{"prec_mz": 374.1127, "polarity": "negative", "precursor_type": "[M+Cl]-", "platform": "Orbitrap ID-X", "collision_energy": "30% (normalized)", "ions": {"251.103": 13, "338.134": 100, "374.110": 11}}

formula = C15H21N3O6
rdbe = 7
class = Benzoic acids and derivatives
name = LM 22A4
smiles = O=C(NCCO)c1cc(C(=O)NCCO)cc(C(=O)NCCO)c1
